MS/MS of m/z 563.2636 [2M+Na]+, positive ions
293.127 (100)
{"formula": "C16H18N2O2", "instrument": "Bruker timsTOF Pro 2", "collision_energy": "40 eV", "ccs": "235.6"}
